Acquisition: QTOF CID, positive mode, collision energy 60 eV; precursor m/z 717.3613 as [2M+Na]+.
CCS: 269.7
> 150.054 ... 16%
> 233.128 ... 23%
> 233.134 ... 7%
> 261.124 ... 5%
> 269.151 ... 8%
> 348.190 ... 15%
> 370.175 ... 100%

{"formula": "C18H25N3O4", "fragments": "261.124 C14H17N2O3+, 233.128 C13H17N2O2+, 150.054 C8H8NO2+", "smiles": "Cc1nc(C2CC2)oc1C(=O)N1CCCCC1C(=O)N1CCOCC1"}
